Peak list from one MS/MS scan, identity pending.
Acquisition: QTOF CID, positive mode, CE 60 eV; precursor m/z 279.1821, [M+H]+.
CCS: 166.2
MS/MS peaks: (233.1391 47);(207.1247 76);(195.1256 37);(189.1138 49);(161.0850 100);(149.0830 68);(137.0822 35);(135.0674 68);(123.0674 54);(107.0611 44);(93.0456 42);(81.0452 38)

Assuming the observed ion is [M+H]+, M is 279.1821 - 1.0073 = 278.1748 Da.
7 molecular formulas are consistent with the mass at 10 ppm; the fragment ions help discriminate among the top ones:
C14H22N4O2 +2.0 ppm, 100%
C12H27N2O3P -4.0 ppm, 32%
C13H26O6 +6.8 ppm, 66%
Alternative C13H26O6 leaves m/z 161.0850 unexplained; C14H22N4O2 annotates it as C8H9N4+.
Assigned: C14H22N4O2; ppm error +2.0; rings + double bonds 6.
Can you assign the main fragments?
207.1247 C10H15N4O+, loss of C4H8O
161.0850 C8H9N4+, loss of C6H14O2
149.0830 C7H9N4+, loss of C7H14O2
135.0674 C6H7N4+, loss of C8H16O2
123.0674 C5H7N4+, loss of C9H16O2
The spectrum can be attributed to {1-[6-(1,4-oxazepan-4-yl)pyrimidin-4-yl]pyrrolidin-2-yl}methanol, C14H22N4O2, OCC1CCCN1c1cc(N2CCCOCC2)ncn1.
